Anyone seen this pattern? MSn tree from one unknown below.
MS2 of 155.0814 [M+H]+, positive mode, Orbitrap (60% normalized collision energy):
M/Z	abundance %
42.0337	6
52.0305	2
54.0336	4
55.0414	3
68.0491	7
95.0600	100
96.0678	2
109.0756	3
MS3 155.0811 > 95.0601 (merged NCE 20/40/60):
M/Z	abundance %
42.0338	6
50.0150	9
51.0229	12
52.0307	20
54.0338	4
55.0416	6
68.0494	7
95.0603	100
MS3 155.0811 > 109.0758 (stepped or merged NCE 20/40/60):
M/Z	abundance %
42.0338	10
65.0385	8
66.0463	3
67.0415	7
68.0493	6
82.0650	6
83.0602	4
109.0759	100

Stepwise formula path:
C7H11N2O2+ -(C2H4O2)-> C5H7N2+
C7H11N2O2+ -(CH2O2)-> C6H9N2+
Which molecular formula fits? C7H10N2O2
Proposed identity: 3-(1-methyl-1H-pyrazol-5-yl)propanoic acid
Proposed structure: Cn1nccc1CCC(=O)O
